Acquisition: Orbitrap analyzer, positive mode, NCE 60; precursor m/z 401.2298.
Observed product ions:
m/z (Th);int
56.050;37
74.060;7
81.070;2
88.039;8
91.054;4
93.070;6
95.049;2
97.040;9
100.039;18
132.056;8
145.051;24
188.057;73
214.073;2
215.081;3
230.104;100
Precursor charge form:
[M+H]+
Predicted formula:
C20H28N6O3
Proposed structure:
CC(C)c1cc(NC(=O)N2CCOC3(CCOCC3)CC2)n(-c2ncccn2)n1
